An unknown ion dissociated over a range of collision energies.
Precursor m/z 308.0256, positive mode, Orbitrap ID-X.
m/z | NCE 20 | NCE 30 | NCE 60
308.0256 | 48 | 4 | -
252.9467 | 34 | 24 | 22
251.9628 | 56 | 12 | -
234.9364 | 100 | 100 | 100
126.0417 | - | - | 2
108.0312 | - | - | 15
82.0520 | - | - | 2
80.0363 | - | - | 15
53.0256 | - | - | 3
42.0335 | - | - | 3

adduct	[M+H]+
fragments	251.9628 C5H7IN3O+; 234.9364 C5H4IN2O+; 108.0312 C5H4N2O+; 80.0363 C4H4N2+
formula	C9H14IN3O
smiles	CCC(C)NC(=O)c1nn(C)cc1I
